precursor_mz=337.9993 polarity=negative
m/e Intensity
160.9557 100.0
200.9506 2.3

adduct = [M-H]-
neutral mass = 339.0065
formula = C15H11Cl2NO4
precursor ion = C15H10Cl2NO4-
smiles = O=C(COc1ccc(Cl)cc1Cl)Nc1ccc2c(c1)OCO2
name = N-(1,3-benzodioxol-5-yl)-2-(2,4-dichlorophenoxy)acetamide
instrument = Orbitrap ID-X
collision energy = 30% (normalized)
